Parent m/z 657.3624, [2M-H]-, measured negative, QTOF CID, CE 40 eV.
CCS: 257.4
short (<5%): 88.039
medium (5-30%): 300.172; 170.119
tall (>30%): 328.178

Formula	C17H23N5O2
Precursor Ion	C34H45N10O4-
Smiles	CC(OC1CCCCC1)C(=O)NCc1ccc(-c2nnn[nH]2)cc1
